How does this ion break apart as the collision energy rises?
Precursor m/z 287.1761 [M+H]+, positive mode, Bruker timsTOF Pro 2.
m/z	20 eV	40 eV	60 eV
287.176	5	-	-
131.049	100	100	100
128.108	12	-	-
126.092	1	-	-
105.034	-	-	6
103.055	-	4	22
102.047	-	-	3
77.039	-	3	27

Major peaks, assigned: 131.049 C9H7O+, 128.108 C7H14NO+, 103.055 C8H7+, 77.039 C6H5+. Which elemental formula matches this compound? C17H22N2O2. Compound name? [(1-benzofuran-2-yl)methyl][(4-cyclopropylmorpholin-2-yl)methyl]amine. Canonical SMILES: c1ccc2oc(CNCC3CN(C4CC4)CCO3)cc2c1.
